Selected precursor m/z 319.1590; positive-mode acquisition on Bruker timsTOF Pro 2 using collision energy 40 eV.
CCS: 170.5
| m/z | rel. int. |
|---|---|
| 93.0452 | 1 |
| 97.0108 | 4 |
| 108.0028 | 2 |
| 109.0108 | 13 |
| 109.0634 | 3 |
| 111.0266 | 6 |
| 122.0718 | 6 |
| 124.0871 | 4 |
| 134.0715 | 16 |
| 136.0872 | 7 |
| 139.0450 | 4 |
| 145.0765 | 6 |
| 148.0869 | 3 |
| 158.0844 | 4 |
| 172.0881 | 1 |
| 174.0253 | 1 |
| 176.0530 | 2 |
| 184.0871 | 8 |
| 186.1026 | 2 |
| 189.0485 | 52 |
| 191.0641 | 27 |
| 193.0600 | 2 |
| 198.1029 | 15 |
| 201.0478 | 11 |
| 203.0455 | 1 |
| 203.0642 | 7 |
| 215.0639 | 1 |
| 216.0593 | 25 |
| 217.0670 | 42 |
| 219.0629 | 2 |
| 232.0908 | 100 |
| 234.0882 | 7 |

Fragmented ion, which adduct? [M+H]+
Major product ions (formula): 232.0908 C12H14N3S+, 216.0593 C11H10N3S+, 191.0641 C10H11N2S+, 189.0485 C10H9N2S+, 134.0715 C7H8N3+
Determine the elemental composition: C16H22N4OS
Name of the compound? N,4-dimethyl-N-[2-(morpholin-4-yl)-2-(thiophen-2-yl)ethyl]pyrimidin-2-amine
Which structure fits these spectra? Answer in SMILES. Cc1ccnc(N(C)CC(c2cccs2)N2CCOCC2)n1
